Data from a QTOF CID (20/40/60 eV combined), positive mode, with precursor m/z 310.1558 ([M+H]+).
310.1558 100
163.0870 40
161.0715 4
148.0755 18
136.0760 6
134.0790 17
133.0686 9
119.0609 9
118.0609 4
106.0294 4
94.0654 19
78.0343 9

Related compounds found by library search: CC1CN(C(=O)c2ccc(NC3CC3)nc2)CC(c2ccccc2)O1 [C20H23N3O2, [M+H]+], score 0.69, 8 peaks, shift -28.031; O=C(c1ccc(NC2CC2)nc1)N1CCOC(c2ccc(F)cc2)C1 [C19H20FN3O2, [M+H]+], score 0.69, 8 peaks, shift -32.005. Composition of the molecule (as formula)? C18H19N3O2. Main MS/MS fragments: 163.0870 C9H11N2O+; 148.0755 C9H10NO+; 119.0609 C7H7N2+. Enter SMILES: COc1cccc2c1CN(C(=O)c1ccc(NC3CC3)nc1)C2.
